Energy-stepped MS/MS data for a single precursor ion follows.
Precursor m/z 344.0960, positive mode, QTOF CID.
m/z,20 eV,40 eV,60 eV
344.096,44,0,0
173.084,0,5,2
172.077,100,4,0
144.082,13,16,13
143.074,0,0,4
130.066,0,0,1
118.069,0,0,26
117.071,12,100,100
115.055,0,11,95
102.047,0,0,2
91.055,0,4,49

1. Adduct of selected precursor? [M+H]+
2. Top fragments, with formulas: 172.077 C11H10NO+, 144.082 C10H10N+, 91.055 C7H7+
3. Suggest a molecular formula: C18H17NO4S
4. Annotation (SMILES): COc1cccc(S(=O)(=O)Cc2coc(-c3ccc(C)cc3)n2)c1
5. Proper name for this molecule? 4-[(3-methoxybenzenesulfonyl)methyl]-2-(4-methylphenyl)-1,3-oxazole
